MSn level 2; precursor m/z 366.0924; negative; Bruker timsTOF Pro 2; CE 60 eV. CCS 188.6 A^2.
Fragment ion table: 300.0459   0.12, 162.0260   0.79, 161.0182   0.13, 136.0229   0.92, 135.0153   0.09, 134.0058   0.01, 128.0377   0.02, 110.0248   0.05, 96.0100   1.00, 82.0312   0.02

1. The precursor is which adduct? [M-H]-
2. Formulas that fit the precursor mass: C19H17N3O3S (+1.7 ppm), C12H24Cl2FNO6 (+8.7 ppm), C16H18F5NOS (-8.9 ppm); 118 CHNOPSFCl formulas within 10 ppm
3. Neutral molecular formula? C19H17N3O3S
4. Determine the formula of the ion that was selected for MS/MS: C19H16N3O3S-
5. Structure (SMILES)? N#Cc1c(NC(=O)CN2C(=O)C3C4C=CC(C4)C3C2=O)sc2c1CCC2
